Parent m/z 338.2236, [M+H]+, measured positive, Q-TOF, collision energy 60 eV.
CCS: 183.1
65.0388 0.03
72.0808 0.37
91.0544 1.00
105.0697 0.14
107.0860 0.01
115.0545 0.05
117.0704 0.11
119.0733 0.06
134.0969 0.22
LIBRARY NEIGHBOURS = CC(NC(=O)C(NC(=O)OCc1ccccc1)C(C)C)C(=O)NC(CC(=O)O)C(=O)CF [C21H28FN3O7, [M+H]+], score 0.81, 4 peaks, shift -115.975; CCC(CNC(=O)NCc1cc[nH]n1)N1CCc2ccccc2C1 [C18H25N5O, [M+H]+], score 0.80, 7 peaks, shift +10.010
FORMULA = C21H27N3O
SMILES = c1ccccc1CNC(=O)NCC(C)(C)N1CCc2ccccc2C1
